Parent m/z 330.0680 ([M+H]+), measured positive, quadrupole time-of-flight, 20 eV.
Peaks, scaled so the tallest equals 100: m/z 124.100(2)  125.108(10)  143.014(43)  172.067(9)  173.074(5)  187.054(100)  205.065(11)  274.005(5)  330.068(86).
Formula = C13H16ClN3O3S
Smiles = CC(C)Cn1cnc(S(=O)(=O)Nc2cc(O)ccc2Cl)c1
